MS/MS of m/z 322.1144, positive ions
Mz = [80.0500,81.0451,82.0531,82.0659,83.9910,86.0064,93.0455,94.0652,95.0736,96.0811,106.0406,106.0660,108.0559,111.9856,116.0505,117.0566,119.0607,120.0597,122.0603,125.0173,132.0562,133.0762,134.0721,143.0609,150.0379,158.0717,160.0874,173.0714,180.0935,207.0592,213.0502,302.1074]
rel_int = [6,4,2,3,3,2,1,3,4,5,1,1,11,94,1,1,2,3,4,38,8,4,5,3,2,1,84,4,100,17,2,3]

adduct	[M+H]+
formula	C14H16FN5OS
rdbe	9
smiles	CN(CC1CC(F)CN1c1cccnn1)C(=O)c1cscn1
instrument	Bruker timsTOF Pro 2
collision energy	40 eV
ccs	170.3
